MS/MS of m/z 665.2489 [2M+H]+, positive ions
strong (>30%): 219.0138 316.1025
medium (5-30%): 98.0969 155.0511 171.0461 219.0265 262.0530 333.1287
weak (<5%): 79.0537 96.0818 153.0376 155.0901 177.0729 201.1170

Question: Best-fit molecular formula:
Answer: C14H21FN2O4S
Question: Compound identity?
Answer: 1-[1-(2-fluoro-4,5-dimethoxybenzenesulfonyl)piperidin-2-yl]methanamine
Question: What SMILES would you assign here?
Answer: COc1cc(F)c(S(=O)(=O)N2CCCCC2CN)cc1OC
Question: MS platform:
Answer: Bruker timsTOF Pro 2
Question: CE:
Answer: 60 eV
Question: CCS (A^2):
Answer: 259.0
